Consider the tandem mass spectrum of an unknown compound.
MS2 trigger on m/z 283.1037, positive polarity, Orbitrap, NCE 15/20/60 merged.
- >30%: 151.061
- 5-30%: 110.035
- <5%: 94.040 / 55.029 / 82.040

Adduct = [M+H]+
Formula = C11H14N4O5
Rdbe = 7
Smiles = c12ncn(C3OC(CO)C(O)C3O)c1ncn(C)c2=O
Name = 1-Methylinosine
